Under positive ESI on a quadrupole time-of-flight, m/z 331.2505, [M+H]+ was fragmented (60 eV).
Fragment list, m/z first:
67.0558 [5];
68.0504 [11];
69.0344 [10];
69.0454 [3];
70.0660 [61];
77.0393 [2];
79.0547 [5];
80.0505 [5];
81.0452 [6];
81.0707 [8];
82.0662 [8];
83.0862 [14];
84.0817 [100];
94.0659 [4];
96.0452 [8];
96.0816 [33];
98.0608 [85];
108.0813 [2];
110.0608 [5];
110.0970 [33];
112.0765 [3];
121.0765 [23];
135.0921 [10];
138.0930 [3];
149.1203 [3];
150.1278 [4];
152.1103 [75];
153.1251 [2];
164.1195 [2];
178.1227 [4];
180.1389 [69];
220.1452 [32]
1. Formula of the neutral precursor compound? C19H30N4O
2. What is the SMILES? O=C(C1CCN(C2CCCCC2)C1)N1CCC(n2cccn2)CC1
